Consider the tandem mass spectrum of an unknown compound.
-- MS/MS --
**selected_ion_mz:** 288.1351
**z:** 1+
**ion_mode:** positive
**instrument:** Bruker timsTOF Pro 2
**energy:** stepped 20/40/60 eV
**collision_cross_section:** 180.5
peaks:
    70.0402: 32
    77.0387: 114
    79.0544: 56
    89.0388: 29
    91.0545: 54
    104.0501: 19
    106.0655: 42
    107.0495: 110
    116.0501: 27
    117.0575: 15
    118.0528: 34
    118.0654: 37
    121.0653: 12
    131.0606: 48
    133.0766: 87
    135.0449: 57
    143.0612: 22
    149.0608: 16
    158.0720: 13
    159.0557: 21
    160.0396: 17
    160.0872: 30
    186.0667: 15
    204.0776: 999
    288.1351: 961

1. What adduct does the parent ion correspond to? [M+H]+
2. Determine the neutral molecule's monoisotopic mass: 287.1270
3. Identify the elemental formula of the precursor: C15H18N3O3+
4. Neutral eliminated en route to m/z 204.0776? C5H8O
5. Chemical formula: C15H17N3O3
6. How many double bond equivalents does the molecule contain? 9
7. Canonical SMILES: Cc1cc(C(=O)OCC2CCCO2)ccc1-n1cncn1
